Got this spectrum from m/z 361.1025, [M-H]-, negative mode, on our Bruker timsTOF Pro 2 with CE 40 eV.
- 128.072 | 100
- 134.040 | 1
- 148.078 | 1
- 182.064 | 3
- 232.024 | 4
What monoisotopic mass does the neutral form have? 362.1100. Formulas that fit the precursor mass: C18H19FN2O3S (-0.7 ppm), C12H19ClN6O5 (-2.1 ppm), C13H28ClO5PS (+3.9 ppm), C13H15ClN10O (-5.8 ppm); 118 CHNOPSFCl formulas within 10 ppm. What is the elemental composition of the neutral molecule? C18H19FN2O3S. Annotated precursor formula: C18H18FN2O3S-. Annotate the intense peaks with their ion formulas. 232.024 C12H7FNOS-, 128.072 C6H10NO2-. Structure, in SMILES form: O=C(O)C1CCCCN1C(=O)Cc1csc(Cc2ccc(F)cc2)n1.
